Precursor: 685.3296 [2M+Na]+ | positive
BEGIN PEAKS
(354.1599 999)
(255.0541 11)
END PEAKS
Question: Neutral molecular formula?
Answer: C18H22FN3O2
Question: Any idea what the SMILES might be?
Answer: CC1CCCN(C(=O)NCCc2coc(-c3ccc(F)cc3)n2)C1
Question: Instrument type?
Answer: Bruker timsTOF Pro 2
Question: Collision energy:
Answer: 40 eV
Question: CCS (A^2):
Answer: 252.0
